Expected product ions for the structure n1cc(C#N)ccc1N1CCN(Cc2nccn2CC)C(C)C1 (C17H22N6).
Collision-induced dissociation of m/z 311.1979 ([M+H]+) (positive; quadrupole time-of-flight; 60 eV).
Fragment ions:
81.0452	999	C4H5N2+
82.0656	28	C5H8N+
103.0295	416	C6H3N2+
109.0767	671	C6H9N2+
119.0609	48	C7H7N2+
120.0566	62	C6H6N3+
130.0408	49	C7H4N3+
132.0563	62	C7H6N3+
144.0564	153	C8H6N3+
146.0720	140	C8H8N3+
156.0566	43	C9H6N3+
158.0718	136	C9H8N3+
170.0725	42	C10H8N3+
171.0782	57	C10H9N3+
185.0825	43	C10H9N4+
186.1033	379	C11H12N3+
